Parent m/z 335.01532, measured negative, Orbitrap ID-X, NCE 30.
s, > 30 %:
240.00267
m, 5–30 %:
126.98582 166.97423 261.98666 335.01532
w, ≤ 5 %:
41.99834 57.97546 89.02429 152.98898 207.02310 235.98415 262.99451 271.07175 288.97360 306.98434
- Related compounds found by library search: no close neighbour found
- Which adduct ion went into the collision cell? [M-H]-
- Which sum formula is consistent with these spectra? C14H12N2O4S2
- Deduce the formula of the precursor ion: C14H11N2O4S2-
- Determine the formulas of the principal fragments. 261.98666 C11H6N2O2S2-, 240.00267 C9H8N2O2S2-, 166.97423 C6H3N2S2-
- Structural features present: ester, amide, nitrile, thioether, furan, thiophene
- What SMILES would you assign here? CCOC(=O)c1sc(NC(=O)c2ccco2)c(SC#N)c1C
